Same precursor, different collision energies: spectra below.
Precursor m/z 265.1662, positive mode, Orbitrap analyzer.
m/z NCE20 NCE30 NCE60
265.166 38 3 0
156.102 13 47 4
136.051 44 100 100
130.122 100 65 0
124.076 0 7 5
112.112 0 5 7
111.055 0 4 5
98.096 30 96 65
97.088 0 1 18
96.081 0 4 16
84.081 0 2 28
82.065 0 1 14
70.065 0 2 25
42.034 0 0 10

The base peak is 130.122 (C7H16NO+) when the collision energy is low and 136.051 (C6H6N3O+) when it is high.
ADDUCT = [M+H]+
FRAGMENTS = 156.102 C8H14NO2+; 136.051 C6H6N3O+; 130.122 C7H16NO+; 98.096 C6H12N+; 97.088 C6H11N+; 96.081 C6H10N+; 84.081 C5H10N+; 82.065 C5H8N+
FORMULA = C13H20N4O2
SMILES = COC1(C)CCCN(C(=O)Nc2ccnnc2C)C1
